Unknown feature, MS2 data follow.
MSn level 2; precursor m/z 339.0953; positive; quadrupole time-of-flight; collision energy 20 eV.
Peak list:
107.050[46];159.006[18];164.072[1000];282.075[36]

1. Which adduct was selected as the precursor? [M+H]+
2. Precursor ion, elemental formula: C16H14F3N2O3+
3. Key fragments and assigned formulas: 282.075 C14H11F3NO2+, 107.050 C7H7O+
4. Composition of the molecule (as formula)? C16H13F3N2O3
5. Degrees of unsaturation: 10
6. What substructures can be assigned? amide; benzene ring; aryl fluoride
7. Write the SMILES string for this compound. NC(=O)COc1cccc(CNC(=O)c2cc(F)c(F)c(F)c2)c1
